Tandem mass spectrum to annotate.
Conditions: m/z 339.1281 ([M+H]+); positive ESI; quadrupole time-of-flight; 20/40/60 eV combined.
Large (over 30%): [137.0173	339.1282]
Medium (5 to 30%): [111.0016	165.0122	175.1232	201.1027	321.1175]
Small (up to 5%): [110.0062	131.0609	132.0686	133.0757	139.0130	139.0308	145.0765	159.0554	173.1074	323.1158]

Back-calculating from [M+H]+, 339.1281 - 1.0073 yields a neutral mass of 338.1208 Da.
At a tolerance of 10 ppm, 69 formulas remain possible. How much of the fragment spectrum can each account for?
C15H19FN4O2S -1.3 ppm, 87%
C18H18N4OS +2.0 ppm, 95%
C16H23N2O2PS -2.8 ppm, 87%
The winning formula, C18H18N4OS, shows a +2.0 ppm deviation and RDBE 12.
Identify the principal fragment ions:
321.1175 C18H17N4S+, loss of water (H2O)
201.1027 C12H13N2O+, loss of C6H6N2S
175.1232 C11H15N2+, loss of C7H4N2OS
165.0122 C7H5N2OS+, loss of C11H14N2
137.0173 C6H5N2S+, loss of C12H14N2O
Output: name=2-{imidazo[2,1-b][1,3]thiazol-6-yl}-N-(1-propyl-1H-indol-5-yl)acetamide; formula=C18H18N4OS; smiles=CCCn1ccc2cc(NC(=O)Cc3cn4ccsc4n3)ccc21
